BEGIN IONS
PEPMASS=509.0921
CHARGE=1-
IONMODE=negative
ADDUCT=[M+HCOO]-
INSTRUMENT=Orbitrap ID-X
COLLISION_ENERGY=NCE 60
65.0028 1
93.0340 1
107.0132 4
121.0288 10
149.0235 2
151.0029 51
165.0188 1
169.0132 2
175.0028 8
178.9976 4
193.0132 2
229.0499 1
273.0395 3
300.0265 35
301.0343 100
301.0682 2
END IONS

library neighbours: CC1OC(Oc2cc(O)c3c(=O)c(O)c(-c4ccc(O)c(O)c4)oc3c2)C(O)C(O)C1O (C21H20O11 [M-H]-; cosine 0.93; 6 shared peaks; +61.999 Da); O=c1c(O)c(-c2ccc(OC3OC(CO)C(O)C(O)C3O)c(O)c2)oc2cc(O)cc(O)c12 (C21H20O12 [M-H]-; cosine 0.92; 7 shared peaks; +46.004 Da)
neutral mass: 464.0955
formula: C21H20O12
fragments: 301.0343 C15H9O7-; 300.0265 C15H8O7-; 273.0395 C14H9O6-; 175.0028 C9H3O4-; 151.0029 C7H3O4-; 107.0132 C6H3O2-
np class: Shikimates and Phenylpropanoids > Flavonoids
groups: phenol; alcohol; glycoside; benzene ring
name: Quercimeritrin
smiles: O=c1c(O)c(-c2ccc(O)c(O)c2)oc2cc(OC3OC(CO)C(O)C(O)C3O)cc(O)c12
reported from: Salix purpurea, Salix pentandroides and others
